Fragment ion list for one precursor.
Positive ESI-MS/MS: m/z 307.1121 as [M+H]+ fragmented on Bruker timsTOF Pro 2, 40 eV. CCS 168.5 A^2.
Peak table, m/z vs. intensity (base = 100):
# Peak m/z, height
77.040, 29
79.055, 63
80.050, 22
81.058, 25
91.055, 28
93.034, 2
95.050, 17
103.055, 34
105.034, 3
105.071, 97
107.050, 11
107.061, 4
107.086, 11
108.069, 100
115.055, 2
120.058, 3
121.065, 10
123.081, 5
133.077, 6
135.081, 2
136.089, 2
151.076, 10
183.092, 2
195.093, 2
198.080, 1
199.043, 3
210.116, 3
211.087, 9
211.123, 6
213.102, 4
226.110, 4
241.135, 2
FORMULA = C15H18N2O3S
SMILES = CCc1ccc(OC)c(S(=O)(=O)Nc2cccc(C)n2)c1
NAME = 5-ethyl-2-methoxy-N-(6-methylpyridin-2-yl)benzene-1-sulfonamide
